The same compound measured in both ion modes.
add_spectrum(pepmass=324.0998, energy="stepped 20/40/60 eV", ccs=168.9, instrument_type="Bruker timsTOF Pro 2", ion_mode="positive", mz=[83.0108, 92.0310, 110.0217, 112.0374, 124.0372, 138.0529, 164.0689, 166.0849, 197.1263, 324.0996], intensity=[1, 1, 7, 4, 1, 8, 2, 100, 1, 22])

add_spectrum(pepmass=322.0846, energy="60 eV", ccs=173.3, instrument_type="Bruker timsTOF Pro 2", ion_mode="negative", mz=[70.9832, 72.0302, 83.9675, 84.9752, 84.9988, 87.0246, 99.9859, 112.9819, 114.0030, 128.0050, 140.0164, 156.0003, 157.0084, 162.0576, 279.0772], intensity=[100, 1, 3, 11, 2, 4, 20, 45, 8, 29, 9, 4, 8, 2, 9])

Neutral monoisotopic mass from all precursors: 323.0925 from 324.0998 as [M+H]+, 323.0919 from 322.0846 as [M-H]-.
- Anyone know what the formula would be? C12H16F3N3O2S
- Which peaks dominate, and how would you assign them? from the [M-H]- precursor, 157.0084 C5H5N2O2S-, 112.9819 C3HN2OS-, 99.9859 C3H2NOS-, 84.9752 C3HOS-, 70.9832 C2HNS-
- Any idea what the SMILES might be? C(=O)(c1csc(=O)[nH]1)N(C)C1CCN(CC(F)(F)F)CC1
